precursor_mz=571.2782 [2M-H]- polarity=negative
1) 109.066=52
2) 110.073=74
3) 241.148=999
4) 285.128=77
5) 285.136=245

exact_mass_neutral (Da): 286.1430. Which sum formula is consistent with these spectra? C15H18N4O2. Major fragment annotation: 285.136 C15H17N4O2-, 241.148 C14H17N4-, 110.073 C5H8N3-, 109.066 C7H9O-. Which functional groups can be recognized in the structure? carboxylic acid, tertiary amine, benzene ring. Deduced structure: Cc1n[nH]c(C(C)N2Cc3ccccc3C(C(=O)O)C2)n1. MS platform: Bruker timsTOF Pro 2. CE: stepped 20/40/60 eV. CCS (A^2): 231.3.
